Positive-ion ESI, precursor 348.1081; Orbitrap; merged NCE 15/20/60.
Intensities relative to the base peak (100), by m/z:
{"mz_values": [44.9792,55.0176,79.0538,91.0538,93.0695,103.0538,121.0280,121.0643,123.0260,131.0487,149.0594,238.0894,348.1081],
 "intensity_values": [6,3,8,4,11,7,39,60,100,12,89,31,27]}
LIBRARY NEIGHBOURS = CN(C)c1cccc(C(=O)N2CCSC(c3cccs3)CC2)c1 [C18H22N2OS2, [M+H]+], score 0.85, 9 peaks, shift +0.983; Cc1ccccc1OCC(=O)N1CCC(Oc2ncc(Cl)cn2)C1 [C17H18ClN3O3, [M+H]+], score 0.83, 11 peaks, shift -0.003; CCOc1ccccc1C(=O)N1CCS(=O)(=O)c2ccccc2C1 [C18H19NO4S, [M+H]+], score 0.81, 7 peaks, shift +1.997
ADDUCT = [M+H]+
FORMULA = C18H21NO2S2
SMILES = CCOc1ccccc1C(=O)N1CCSC(c2cccs2)CC1
